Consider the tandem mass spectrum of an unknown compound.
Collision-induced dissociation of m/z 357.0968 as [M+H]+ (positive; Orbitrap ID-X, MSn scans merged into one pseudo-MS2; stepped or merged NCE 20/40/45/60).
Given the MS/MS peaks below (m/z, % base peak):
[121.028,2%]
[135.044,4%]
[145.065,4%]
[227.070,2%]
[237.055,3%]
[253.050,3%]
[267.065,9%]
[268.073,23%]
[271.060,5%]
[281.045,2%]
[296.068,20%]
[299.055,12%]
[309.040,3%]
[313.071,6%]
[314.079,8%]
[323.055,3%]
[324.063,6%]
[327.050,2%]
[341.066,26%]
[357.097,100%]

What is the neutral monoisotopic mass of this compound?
356.0896
Determine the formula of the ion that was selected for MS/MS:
C19H17O7+
Give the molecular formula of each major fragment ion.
341.066 C18H13O7+, 299.055 C16H11O6+, 296.068 C17H12O5+, 268.073 C16H12O4+, 267.065 C16H11O4+
m/z 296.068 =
C17H12O5+
Loss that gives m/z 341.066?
CH4
Best-fit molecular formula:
C19H16O7
Rings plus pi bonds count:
12
Any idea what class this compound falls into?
Flavonoids / O-methylated flavonoids
Functional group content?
methoxy, benzene ring
What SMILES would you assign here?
COc1ccc(-c2oc3cc4c(c(OC)c3c(=O)c2OC)OCO4)cc1
